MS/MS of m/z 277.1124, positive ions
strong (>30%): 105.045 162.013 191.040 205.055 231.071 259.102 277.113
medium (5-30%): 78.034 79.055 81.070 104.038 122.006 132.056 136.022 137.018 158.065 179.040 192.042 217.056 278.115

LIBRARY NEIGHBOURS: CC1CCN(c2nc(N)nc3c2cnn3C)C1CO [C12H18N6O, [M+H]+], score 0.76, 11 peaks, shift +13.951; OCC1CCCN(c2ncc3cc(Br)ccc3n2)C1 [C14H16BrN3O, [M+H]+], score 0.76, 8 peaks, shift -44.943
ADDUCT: [M+H]+
FORMULA: C13H16N4OS
FRAGMENTS: 231.071 C11H11N4S+; 205.055 C9H9N4S+; 191.040 C8H7N4S+
GROUPS: alcohol; pyridine; piperidine
SMILES: C1CCN(c2nnc(-c3ccccn3)s2)CC1CO
NAME: {1-[5-(pyridin-2-yl)-1,3,4-thiadiazol-2-yl]piperidin-3-yl}methanol
INSTRUMENT: Bruker timsTOF Pro 2
COLLISION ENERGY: 40 eV
CCS: 159.0
